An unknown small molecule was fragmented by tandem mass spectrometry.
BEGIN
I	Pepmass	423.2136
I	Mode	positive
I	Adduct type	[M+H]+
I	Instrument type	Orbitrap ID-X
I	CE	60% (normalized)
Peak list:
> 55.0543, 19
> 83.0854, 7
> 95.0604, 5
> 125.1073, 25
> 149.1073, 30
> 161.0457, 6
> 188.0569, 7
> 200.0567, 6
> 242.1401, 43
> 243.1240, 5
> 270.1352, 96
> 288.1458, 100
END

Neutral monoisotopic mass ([M+H]+): 423.2136 - 1.0073 = 422.2063 Da
The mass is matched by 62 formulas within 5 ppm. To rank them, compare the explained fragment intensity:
C22H26N6O3 -0.7 ppm, 100%
C17H27ClN10O +1.3 ppm, 100%
C16H27N10O2P +1.7 ppm, 100%
Tie-break: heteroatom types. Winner C22H26N6O3 (-0.7 ppm, RDBE 13); runner-up C17H27ClN10O needs more element kinds.
With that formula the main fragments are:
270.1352 C14H16N5O+, loss of C8H11NO2
242.1401 C13H16N5+, loss of C9H11NO3
200.0567 C9H6N5O+, loss of C13H21NO2
188.0569 C8H6N5O+, loss of C14H21NO2
83.0854 C6H11+, loss of C16H16N6O3
55.0543 C4H7+, loss of C18H20N6O3
Fragment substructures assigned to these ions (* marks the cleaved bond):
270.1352 *C(=O)c1cn(-c2cc(N3CCCC(C)C3)ncn2)cn1
242.1401 *c1cn(-c2cc(N3CCCC(C)C3)ncn2)cn1
188.0569 *NC(=O)c1cn(-c2cc(*)ncn2)cn1
83.0854 *CCCC(C)C*
Our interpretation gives N-(2,4-DIMETHOXYPHENYL)-1-[6-(3-METHYLPIPERIDIN-1-YL)PYRIMIDIN-4-YL]-1H-IMIDAZOLE-4-CARBOXAMIDE (C22H26N6O3): COc1ccc(NC(=O)c2cn(-c3cc(N4CCCC(C)C4)ncn3)cn2)c(OC)c1
